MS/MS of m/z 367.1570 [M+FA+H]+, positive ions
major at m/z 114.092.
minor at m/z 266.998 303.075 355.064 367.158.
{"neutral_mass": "320.1449", "formula": "C16H18F2N4O", "smiles": "CC(C)C(=O)N1CCn2c(Cc3c(F)cccc3F)nnc2C1", "instrument": "Bruker timsTOF Pro 2", "collision_energy": "20 eV", "ccs": "177.6"}
